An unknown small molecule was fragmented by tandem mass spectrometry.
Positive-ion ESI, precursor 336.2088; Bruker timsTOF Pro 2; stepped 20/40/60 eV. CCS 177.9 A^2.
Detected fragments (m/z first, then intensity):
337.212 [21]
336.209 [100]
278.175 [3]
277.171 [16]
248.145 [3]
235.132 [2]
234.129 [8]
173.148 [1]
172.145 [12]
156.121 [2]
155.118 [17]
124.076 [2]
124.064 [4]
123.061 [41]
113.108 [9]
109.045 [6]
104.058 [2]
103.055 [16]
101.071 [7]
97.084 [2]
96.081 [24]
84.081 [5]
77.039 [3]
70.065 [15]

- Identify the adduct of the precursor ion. [M+H]+
- Neutral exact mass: 335.2009
- Report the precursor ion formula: C18H27FN3O2+
- Dominant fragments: 277.171 C16H22FN2O+; 155.118 C8H15N2O+; 123.061 C8H8F+; 103.055 C8H7+; 96.081 C6H10N+
- What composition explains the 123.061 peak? C8H8F+
- Single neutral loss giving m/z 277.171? C2H5NO
- Diagnostic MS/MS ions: 109.045 = fluorobenzyl, 84.081 = tetrahydropyridinium (piperidine type)
- Give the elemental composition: C18H26FN3O2
- how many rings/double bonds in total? 7
- Functional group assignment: amide; tertiary amine; benzene ring; piperidine; aryl fluoride
- 2D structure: c1cccc(C(C)CC(=O)NC2CCN(CC(=O)NC)CC2)c1F
